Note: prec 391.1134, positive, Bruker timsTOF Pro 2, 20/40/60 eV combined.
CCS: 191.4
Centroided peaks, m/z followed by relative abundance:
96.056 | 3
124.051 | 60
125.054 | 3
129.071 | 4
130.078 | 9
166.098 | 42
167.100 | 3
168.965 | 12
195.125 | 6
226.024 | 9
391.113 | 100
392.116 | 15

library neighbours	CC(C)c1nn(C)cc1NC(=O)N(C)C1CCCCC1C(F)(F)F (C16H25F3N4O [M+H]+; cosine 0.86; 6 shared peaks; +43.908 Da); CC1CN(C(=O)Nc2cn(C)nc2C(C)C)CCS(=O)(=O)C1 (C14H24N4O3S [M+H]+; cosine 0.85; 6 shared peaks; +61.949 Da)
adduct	[M+H]+
formula	C18H23BrN4O
smiles	Cc1cc(NC(=O)N2CC(Cc3ccccc3Br)C2)nn1C(C)C
